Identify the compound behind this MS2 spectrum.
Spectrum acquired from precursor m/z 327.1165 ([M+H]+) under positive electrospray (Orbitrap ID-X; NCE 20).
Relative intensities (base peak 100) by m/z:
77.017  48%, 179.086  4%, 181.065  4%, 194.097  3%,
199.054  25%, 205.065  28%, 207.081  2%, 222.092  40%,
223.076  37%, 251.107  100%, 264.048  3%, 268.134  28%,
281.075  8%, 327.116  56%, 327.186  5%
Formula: C18H18N2O2S
Groups: ester, benzene ring
Smiles: CCOC(=O)C1=C(C)NC(=S)NC1c1ccc2ccccc2c1
